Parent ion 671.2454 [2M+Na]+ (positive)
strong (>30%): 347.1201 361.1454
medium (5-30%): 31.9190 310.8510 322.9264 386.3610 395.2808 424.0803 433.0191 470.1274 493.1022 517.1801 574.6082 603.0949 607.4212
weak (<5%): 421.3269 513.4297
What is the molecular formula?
C16H18F2N2O3
Which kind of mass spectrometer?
Bruker timsTOF Pro 2
Which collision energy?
stepped 20/40/60 eV
Collision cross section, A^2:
233.7
